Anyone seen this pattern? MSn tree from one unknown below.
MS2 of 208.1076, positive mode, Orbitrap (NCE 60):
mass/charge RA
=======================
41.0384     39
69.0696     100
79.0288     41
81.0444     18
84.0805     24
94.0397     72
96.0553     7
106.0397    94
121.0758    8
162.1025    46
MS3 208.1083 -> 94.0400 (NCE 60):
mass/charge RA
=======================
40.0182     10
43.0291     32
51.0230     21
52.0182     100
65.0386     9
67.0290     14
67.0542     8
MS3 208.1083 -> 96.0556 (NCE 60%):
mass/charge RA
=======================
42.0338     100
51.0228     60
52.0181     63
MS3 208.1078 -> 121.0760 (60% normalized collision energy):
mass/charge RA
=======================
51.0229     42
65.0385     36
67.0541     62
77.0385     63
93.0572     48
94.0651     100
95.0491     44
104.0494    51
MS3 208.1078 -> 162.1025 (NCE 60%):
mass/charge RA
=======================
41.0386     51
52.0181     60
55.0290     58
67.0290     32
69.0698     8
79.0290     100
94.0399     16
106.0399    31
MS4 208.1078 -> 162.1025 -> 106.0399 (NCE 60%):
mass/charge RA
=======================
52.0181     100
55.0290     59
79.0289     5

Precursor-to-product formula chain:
C10H14N3O2+ -(C6H10O2)-> C4H4N3+
C10H14N3O2+ -(C6H8O2)-> C4H6N3+
C10H14N3O2+ -(CH2O2)-> C9H12N3+ -(C4H8)-> C5H4N3+
{"adduct": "[M+H]+", "formula": "C10H13N3O2", "smiles": "O=C(O)c1ccnc(N2CCCCC2)n1"}
